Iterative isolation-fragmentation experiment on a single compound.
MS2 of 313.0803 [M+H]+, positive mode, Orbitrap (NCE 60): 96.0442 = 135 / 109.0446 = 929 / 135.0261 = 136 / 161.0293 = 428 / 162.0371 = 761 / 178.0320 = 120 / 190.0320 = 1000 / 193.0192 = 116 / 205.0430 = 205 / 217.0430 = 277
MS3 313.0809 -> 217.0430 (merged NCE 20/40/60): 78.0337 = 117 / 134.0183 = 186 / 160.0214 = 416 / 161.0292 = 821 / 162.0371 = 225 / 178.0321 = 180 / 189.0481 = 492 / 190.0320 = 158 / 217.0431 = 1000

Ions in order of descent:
C17H14FN2OS+ -(C6H5F)-> C11H9N2OS+
Formula	C17H13FN2OS
Smiles	c1cc(C(=O)NCc2ccc(F)cc2)cnc1-c1ccsc1
Name	N-[(4-FLUOROPHENYL)METHYL]-6-(THIOPHEN-3-YL)PYRIDINE-3-CARBOXAMIDE
